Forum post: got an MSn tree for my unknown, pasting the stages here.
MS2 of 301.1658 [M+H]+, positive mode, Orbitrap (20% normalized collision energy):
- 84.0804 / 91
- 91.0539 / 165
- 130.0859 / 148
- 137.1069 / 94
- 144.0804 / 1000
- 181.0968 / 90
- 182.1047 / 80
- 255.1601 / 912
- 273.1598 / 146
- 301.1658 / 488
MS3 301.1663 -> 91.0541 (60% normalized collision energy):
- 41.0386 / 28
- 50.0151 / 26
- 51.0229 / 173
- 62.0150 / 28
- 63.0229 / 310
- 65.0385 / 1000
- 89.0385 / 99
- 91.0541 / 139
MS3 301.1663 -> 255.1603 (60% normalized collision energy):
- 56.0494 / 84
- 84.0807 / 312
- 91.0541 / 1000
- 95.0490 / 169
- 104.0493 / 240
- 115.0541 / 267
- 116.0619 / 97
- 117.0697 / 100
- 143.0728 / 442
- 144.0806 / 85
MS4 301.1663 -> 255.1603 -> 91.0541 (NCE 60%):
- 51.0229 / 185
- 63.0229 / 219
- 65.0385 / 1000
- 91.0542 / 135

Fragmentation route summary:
C16H21N4O2+ -(C9H14N4O2)-> C7H7+
C16H21N4O2+ -(CH2O2)-> C15H19N4+ -(C8H12N4)-> C7H7+
formula	C16H20N4O2
smiles	O=C(O)C1CCCCN1Cc1cn(Cc2ccccc2)nn1
